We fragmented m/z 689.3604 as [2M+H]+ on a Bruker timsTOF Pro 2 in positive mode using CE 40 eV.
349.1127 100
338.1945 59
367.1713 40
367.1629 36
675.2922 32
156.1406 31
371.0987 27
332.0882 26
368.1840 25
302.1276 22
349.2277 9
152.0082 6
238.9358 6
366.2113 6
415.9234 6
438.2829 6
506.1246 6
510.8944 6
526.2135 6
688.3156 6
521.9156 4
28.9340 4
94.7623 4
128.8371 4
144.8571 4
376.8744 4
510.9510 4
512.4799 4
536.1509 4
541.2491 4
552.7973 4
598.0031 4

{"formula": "C16H28N2O4S", "groups": "sulfone, urea", "smiles": "O=C(NCC1CCS(=O)(=O)CC1)N1CCOCC(C2CCC2)C1"}
